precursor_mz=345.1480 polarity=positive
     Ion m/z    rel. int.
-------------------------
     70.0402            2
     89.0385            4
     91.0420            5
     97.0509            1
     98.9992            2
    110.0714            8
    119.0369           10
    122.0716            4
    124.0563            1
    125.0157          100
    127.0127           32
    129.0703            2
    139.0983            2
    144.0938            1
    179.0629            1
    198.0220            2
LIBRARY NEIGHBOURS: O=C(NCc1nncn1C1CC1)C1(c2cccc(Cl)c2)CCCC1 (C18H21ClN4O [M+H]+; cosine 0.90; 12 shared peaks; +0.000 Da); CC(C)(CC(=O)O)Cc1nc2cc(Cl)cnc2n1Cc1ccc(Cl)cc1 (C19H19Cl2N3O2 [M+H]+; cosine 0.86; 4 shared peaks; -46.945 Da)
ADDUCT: [M+H]+
CANDIDATE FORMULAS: C18H21ClN4O (+1.0 ppm), C18H20F4O2 (+2.3 ppm), C10H19F3N6O4 (-3.7 ppm), C12H23ClF2N4O3 (-5.7 ppm), C9H22F2N8S2 (+8.8 ppm); 70 CHNOPSFCl formulas within 10 ppm
FORMULA: C18H21ClN4O
FRAGMENTS: 125.0157 C7H6Cl+; 122.0716 C6H8N3+; 110.0714 C5H8N3+; 91.0420 C6H5N+; 89.0385 C7H5+
SMILES: O=C(NCc1nncn1C1CC1)C1(c2ccc(Cl)cc2)CCCC1
INSTRUMENT: Bruker timsTOF Pro 2
COLLISION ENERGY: 60 eV
CCS: 182.6
